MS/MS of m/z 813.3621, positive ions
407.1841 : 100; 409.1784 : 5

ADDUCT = [2M+H]+
FORMULA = C20H27ClN4O3
PRECURSOR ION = C40H55Cl2N8O6+
INSTRUMENT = Bruker timsTOF Pro 2
COLLISION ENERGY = 20 eV
CCS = 288.4
